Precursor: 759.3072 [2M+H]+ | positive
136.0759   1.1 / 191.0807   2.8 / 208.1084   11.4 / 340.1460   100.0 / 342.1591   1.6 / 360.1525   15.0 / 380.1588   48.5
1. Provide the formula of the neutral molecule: C19H20F3N3O2
2. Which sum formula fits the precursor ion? C38H41F6N6O4+
3. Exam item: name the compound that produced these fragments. N-methyl-4-[({[(1R)-1-[4-(trifluoromethyl)phenyl]ethyl]carbamoyl}amino)methyl]benzamide
4. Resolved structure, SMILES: CNC(=O)c1ccc(CNC(=O)NC(C)c2ccc(C(F)(F)F)cc2)cc1
5. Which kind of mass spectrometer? Bruker timsTOF Pro 2
6. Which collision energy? 40 eV
7. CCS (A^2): 247.9
